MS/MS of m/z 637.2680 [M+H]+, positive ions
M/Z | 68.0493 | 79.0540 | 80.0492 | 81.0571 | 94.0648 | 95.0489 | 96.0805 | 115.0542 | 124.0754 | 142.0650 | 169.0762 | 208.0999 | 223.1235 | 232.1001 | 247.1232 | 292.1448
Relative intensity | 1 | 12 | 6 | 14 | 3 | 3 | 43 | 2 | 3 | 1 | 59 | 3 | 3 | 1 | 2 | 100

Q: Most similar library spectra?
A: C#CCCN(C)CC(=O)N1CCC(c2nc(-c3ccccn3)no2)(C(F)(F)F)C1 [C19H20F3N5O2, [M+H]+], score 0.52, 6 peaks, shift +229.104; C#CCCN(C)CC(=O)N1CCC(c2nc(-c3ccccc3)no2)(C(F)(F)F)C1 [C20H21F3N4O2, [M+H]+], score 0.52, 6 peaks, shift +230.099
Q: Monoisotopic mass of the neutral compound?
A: 636.2607
Q: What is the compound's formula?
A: C32H35F3N8OS
Q: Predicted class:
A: Organoheterocyclic compounds > Indoles and derivatives > N-alkylindoles
Q: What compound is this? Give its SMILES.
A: c1(CN2CCC(Nc3nc(NC)nc4sc(CC(F)(F)F)cc34)CC2)ccc2c(cc(C#N)n2CC23CC(NC=O)(C2)C3)c1C
Q: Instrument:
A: Orbitrap ID-X
Q: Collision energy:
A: stepped or merged NCE 20/30/60
